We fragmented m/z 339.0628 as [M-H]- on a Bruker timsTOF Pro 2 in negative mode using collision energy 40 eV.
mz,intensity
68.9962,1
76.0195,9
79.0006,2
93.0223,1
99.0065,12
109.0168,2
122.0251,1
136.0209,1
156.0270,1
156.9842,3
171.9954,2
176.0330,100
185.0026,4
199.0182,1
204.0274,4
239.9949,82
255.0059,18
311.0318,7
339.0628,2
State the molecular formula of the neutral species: C12H15F3N2O4S. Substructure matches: alcohol; sulfonamide; pyridine; trifluoromethyl. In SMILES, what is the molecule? c1cc(OCC(F)(F)F)ncc1S(=O)(=O)NC1(CO)CCC1. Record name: N-[1-(hydroxymethyl)cyclobutyl]-6-(2,2,2-trifluoroethoxy)pyridine-3-sulfonamide.
